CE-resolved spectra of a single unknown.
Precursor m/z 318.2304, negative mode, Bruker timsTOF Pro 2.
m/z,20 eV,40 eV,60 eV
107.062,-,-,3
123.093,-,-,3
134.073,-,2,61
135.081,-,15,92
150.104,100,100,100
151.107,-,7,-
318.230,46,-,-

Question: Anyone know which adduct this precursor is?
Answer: [M-H]-
Question: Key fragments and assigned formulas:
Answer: 150.104 C8H12N3-, 134.073 C7H8N3-
Question: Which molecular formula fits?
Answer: C17H29N5O
Question: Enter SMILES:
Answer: CC1CCN(CCNC(=O)Nc2cnc(C(C)(C)C)nc2)CC1
